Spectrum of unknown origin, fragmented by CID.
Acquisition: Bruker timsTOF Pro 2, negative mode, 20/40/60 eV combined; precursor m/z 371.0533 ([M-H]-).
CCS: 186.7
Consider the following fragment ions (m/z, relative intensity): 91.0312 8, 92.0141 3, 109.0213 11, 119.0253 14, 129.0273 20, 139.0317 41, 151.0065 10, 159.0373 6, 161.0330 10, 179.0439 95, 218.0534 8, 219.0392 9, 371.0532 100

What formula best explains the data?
C15H12ClF3N4O2
Identified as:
2-(1-{[5-(3-chlorophenyl)-1,3,4-oxadiazol-2-yl]methyl}-3-(trifluoromethyl)-1H-pyrazol-4-yl)ethan-1-ol
Output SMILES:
C(O)Cc1cn(Cc2nnc(-c3cccc(Cl)c3)o2)nc1C(F)(F)F
